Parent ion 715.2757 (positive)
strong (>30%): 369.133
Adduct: [2M+Na]+
Formula: C20H18N4O2
Instrument: Bruker timsTOF Pro 2
Collision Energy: 20/40/60 eV combined
Ccs: 254.5
